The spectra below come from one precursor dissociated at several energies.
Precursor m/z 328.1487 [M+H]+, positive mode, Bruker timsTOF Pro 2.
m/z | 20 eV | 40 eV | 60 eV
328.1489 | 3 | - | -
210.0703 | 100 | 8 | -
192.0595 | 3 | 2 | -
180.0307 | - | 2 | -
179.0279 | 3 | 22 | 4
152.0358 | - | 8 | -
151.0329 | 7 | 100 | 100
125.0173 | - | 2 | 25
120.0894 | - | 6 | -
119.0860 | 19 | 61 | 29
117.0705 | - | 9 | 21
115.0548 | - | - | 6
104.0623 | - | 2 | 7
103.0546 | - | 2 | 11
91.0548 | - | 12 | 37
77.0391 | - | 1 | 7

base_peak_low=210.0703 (C9H12N3OS+); base_peak_high=151.0329 (C7H7N2S+)
Question: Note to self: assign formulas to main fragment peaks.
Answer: 210.0703 C9H12N3OS+; 179.0279 C8H7N2OS+; 151.0329 C7H7N2S+; 125.0173 C5H5N2S+; 119.0860 C9H11+; 117.0705 C9H9+; 103.0546 C8H7+; 91.0548 C7H7+
Question: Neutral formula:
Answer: C18H21N3OS
Question: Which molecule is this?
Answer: N-methyl-2-{2-methylimidazo[2,1-b][1,3]thiazol-6-yl}-N-[1-(2-methylphenyl)ethyl]acetamide
Question: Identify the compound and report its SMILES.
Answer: Cc1cn2cc(CC(=O)N(C)C(C)c3ccccc3C)nc2s1
